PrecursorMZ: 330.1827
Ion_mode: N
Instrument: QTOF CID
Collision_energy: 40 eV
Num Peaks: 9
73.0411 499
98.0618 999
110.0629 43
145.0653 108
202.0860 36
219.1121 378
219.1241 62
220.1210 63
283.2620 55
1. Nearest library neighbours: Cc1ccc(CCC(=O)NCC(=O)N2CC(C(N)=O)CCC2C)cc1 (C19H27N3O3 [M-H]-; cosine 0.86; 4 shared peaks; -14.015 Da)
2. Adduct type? [M-H]-
3. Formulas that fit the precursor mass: C18H25N3O3 (+1.2 ppm), C13H25F4N3O2 (+5.1 ppm), C16H24F3N3O (+8.5 ppm), C13H23F2N7O (-9.8 ppm); 24 CHNOPSFCl formulas within 10 ppm
4. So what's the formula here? C18H25N3O3
5. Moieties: amide; benzene ring; piperidine
6. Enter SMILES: Cc1ccc(CCC(=O)NCC(=O)N2CCCC(C(N)=O)C2)cc1
